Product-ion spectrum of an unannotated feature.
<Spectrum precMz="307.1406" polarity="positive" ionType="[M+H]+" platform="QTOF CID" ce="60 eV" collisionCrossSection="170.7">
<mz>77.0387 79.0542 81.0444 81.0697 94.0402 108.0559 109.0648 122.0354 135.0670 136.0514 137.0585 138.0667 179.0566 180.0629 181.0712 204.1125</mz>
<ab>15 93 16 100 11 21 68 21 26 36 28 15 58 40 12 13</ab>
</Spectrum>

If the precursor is [M+H]+, then M = 307.1406 - 1.0073 = 306.1333 Da.
10 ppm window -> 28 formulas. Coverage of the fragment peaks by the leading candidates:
C14H18N4O4 +1.7 ppm, 100%
C12H20F2N4OS +2.4 ppm, 91%
C12H23N2O5P -3.7 ppm, 93%
C12H15FN8O -6.4 ppm, 100%
C14H18F4N2O -7.2 ppm, 100%
Tie-break: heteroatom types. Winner C14H18N4O4 (+1.7 ppm, RDBE 8); runner-up C12H15FN8O needs more element kinds.
Annotated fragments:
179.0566 C7H7N4O2+, loss of C7H12O2
135.0670 C6H7N4+, loss of C8H12O4
109.0648 C7H9O+, loss of C7H10N4O3
81.0697 C6H9+, loss of C8H10N4O4
79.0542 C6H7+, loss of C8H12N4O4
With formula C14H18N4O4, the structure that explains the spectrum is Cn1c(=O)[nH]c(=O)c2[nH]c(CC3(CC(=O)O)CCCC3)nc21.
